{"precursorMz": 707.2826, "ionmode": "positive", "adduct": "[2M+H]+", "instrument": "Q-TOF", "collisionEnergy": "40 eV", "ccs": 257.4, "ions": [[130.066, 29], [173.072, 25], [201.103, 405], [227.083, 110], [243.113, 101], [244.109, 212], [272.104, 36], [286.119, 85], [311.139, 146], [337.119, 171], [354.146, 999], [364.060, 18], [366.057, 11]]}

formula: C19H19N3O4
fragments: 354.146 C19H20N3O4+, 337.119 C19H17N2O4+, 311.139 C18H19N2O3+, 244.109 C13H14N3O2+, 201.103 C12H13N2O+
diagnostic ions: 130.066 = indolylmethyl (quinolinium)
groups: amide; benzene ring; indole; morpholine; furan
smiles: NC(=O)c1cn(CC(=O)N2CCOCC2c2ccco2)c2ccccc12
